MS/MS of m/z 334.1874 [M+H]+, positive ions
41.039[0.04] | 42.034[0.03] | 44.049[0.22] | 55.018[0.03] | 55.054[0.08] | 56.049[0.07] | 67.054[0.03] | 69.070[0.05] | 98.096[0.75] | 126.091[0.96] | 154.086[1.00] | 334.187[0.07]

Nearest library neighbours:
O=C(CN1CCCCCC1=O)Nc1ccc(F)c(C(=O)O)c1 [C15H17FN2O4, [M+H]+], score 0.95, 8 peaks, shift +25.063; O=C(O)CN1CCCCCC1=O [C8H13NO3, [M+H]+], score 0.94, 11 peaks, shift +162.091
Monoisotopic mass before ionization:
333.1801
Elemental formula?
C16H23N5O3
Translate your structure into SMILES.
O=C(CN1CCCCCC1=O)NC1CCN(c2ncc[nH]c2=O)C1
MS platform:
Orbitrap ID-X, MSn scans merged into one pseudo-MS2
Energy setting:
merged NCE 20/30/40/60
